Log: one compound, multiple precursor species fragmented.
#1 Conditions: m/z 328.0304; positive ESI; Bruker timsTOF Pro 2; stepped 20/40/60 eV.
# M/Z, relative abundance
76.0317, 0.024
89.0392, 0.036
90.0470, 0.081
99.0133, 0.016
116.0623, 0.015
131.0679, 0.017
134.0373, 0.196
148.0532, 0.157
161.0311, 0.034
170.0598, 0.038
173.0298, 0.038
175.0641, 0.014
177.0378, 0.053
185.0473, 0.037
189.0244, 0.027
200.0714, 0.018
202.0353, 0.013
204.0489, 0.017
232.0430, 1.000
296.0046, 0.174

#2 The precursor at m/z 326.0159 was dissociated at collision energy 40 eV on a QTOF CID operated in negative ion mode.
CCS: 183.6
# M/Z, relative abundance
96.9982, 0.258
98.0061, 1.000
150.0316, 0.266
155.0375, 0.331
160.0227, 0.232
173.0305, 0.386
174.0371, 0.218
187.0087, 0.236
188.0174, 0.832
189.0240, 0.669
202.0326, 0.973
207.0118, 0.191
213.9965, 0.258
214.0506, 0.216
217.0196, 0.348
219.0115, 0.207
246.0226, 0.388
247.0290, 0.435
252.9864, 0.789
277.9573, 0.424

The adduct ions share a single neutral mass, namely 327.0231 from 328.0304 as [M+H]+; 327.0232 from 326.0159 as [M-H]-.
Formula	C13H13NO5S2
Fragments	from the [M+H]+ precursor, 296.0046 C12H10NO4S2+; 148.0532 C9H8O2+; 134.0373 C8H6O2+; 90.0470 C7H6+; 89.0392 C7H5+
Smiles	COC(=O)c1ccc(S(=O)(=O)Nc2ccsc2)cc1OC
Name	methyl 2-methoxy-4-[(thiophen-3-yl)sulfamoyl]benzoate
